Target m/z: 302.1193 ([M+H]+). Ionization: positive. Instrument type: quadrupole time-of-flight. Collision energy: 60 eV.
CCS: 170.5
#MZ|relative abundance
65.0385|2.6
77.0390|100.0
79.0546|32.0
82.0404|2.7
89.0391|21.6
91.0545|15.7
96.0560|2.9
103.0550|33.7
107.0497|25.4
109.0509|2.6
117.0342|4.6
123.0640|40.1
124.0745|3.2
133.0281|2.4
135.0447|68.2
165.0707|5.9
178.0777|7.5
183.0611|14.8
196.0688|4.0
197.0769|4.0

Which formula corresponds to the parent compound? C17H16FNO3
Which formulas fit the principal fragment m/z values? 165.0707 C10H10FO+, 124.0745 C7H10NO+, 107.0497 C7H7O+, 91.0545 C7H7+, 89.0391 C7H5+, 79.0546 C6H7+, 77.0390 C6H5+
Compound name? 3-{[2-(2-fluorophenyl)propanamido]methyl}benzoic acid
Compound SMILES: CC(C(=O)NCc1cccc(C(=O)O)c1)c1ccccc1F
